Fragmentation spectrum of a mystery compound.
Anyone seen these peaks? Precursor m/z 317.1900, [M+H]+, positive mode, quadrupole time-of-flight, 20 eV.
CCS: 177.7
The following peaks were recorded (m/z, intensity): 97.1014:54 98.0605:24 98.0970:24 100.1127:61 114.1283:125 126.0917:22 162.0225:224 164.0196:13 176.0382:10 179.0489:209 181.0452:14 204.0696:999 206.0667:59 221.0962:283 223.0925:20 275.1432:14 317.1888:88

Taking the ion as [M+H]+, the neutral mass is 317.1900 - 1.0073 = 316.1827 Da.
With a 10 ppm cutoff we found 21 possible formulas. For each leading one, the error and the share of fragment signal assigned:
C15H26ClFN4 -0.9 ppm, 84%
C15H28N2O3S +2.1 ppm, 95%
C16H21FN6 +4.9 ppm, 94%
C8H25FN8O2S +7.0 ppm, 74%
C13H27F3N2OS +9.8 ppm, 72%
Top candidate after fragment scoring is C15H28N2O3S at +2.1 ppm with RDBE 3.
Fragments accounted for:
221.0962 C8H17N2O3S+, loss of C7H12
204.0696 C8H14NO3S+, loss of C7H15N
162.0225 C5H8NO3S+, loss of C10H21N
114.1283 C7H16N+, loss of C8H13NO3S
100.1127 C6H14N+, loss of C9H15NO3S
Identification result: N-cyclopropyl-2-[(4-methylcyclohexyl)sulfamoyl]-N-(propan-2-yl)acetamide (C15H28N2O3S) with SMILES CC1CCC(NS(=O)(=O)CC(=O)N(C(C)C)C2CC2)CC1.
